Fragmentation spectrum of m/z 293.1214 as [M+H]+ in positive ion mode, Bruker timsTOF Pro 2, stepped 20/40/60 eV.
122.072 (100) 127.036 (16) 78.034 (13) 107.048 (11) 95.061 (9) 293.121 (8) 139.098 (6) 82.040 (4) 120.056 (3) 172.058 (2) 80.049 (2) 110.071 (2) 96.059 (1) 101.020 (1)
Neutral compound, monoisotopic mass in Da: 292.1136
Candidate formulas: C14H14F2N4O (+1.9 ppm), C10H19F3O6 (+2.6 ppm), C10H21N4O2PS (+6.3 ppm), C15H23Cl2F (-6.7 ppm), C8H19ClF2N4O3 (+9.4 ppm); 30 CHNOPSFCl formulas within 10 ppm
Best-fit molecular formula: C14H14F2N4O
Top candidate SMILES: O=C(Cc1cccc(F)c1F)NC1(c2nnc[nH]2)CCC1
